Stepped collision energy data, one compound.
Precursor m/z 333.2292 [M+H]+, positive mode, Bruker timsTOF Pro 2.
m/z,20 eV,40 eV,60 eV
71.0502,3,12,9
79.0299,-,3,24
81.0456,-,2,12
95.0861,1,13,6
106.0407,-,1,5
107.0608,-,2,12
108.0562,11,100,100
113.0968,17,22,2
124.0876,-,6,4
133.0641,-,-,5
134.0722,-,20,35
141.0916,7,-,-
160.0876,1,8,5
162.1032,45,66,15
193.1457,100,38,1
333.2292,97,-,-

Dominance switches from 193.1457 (C10H17N4+) to 108.0562 (C5H6N3+) across the collision energy range.
Dominant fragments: 193.1457 C10H17N4+; 162.1032 C9H12N3+; 134.0722 C7H8N3+; 113.0968 C7H13O+; 108.0562 C5H6N3+; 107.0608 C6H7N2+; 95.0861 C7H11+; 81.0456 C4H5N2+
What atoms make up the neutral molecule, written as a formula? C18H28N4O2
Structure, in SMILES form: CCC1OCCCC1C(=O)N(C)C1CCN(c2cnccn2)CC1
